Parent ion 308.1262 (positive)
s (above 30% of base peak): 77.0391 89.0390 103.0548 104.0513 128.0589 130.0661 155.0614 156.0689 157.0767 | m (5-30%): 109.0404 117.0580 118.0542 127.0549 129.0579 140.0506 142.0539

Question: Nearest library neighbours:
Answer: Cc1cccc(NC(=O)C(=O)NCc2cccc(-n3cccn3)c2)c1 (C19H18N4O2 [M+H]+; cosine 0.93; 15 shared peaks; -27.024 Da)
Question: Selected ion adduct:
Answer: [M+H]+
Question: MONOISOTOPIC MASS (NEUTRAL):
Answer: 307.1182
Question: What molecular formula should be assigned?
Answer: C15H13N7O
Question: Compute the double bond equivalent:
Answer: 13
Question: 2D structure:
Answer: Cn1ncc2c(=O)n(Cc3cccc(-n4cccn4)c3)nnc21
Question: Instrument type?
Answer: Bruker timsTOF Pro 2
Question: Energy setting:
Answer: 60 eV
Question: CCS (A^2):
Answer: 170.9
